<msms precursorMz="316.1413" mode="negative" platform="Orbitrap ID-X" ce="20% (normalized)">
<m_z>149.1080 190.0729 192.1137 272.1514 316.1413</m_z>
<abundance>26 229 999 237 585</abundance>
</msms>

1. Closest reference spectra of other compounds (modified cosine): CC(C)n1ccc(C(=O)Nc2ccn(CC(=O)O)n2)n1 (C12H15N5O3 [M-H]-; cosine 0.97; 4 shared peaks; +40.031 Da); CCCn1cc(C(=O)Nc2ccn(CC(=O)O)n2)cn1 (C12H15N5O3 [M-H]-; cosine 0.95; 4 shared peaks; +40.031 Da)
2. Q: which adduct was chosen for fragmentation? [M-H]-
3. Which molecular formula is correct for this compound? C15H19N5O3
4. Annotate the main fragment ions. 272.1514 C14H18N5O-, 192.1137 C10H14N3O-, 190.0729 C8H8N5O-
5. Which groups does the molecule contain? carboxylic acid; amide; pyrazole
6. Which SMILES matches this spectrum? O=C(O)Cn1ccc(NC(=O)c2cnn(C3CCCCC3)c2)n1
